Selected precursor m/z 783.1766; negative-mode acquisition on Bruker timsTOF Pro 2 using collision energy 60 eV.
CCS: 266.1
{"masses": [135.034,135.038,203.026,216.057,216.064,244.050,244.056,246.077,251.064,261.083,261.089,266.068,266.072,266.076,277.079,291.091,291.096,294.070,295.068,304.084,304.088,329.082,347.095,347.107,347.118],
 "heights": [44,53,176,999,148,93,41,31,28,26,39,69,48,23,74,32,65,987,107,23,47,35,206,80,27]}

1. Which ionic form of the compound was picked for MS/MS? [2M-H]-
2. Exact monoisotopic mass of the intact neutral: 392.0921
3. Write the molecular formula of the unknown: C20H13FN4O4
4. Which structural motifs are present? carboxylic acid; lactam; benzene ring; aryl fluoride
5. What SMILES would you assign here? O=C1CCC2(C(=O)O)N1c1cc(F)ccc1-c1nc(=O)c(-c3ccccc3)nn12
